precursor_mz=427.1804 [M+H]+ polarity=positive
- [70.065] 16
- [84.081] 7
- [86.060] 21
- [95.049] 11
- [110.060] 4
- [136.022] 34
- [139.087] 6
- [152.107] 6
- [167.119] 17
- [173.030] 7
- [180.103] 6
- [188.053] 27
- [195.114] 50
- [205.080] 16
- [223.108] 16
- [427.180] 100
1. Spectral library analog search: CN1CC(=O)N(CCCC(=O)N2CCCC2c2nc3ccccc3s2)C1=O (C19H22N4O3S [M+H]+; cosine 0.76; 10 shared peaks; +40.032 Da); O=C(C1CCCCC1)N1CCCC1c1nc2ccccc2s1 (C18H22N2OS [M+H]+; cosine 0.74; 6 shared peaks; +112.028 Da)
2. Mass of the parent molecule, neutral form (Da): 426.1726
3. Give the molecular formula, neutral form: C22H26N4O3S
4. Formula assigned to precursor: C22H27N4O3S+
5. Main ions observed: 195.114 C10H15N2O2+, 188.053 C11H10NS+, 167.119 C9H15N2O+, 136.022 C7H6NS+, 86.060 C4H8NO+
6. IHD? 12
7. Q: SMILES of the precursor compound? O=C1NC2(CCCC2)C(=O)N1CCCC(=O)N1CCCC1c1nc2ccccc2s1
8. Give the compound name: 3-{4-[2-(1,3-benzothiazol-2-yl)pyrrolidin-1-yl]-4-oxobutyl}-1,3-diazaspiro[4.4]nonane-2,4-dione
9. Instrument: Bruker timsTOF Pro 2
10. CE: stepped 20/40/60 eV
11. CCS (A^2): 200.3
